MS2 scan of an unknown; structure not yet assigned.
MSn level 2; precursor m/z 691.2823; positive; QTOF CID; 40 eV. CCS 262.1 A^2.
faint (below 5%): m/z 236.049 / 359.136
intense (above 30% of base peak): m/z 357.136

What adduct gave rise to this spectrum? [2M+Na]+
Elemental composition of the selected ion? C32H44N8NaO4S2+
Best-fit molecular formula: C16H22N4O2S
Proposed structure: Cc1occc1-c1nnc(SCC(=O)N2CCC(C)CC2)n1C
